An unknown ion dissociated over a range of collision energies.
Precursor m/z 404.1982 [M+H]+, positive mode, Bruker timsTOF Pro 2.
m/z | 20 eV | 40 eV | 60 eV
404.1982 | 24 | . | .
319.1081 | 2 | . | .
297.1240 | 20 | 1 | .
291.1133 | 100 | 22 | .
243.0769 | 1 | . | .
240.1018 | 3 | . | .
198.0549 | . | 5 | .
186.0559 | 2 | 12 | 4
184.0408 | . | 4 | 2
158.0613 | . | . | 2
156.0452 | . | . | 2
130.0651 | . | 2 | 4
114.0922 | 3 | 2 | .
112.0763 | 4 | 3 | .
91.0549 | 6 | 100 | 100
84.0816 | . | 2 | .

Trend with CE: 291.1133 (C18H15N2O2+) dominant early, 91.0549 (C7H7+) dominant late.
1. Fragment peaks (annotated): 297.1240 C17H17N2O3+; 291.1133 C18H15N2O2+; 186.0559 C11H8NO2+; 91.0549 C7H7+
2. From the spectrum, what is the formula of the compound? C24H25N3O3
3. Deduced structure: CN(CC1CC1)C(=O)C12CCC(=O)N1c1ccccc1C(=O)N2Cc1ccccc1
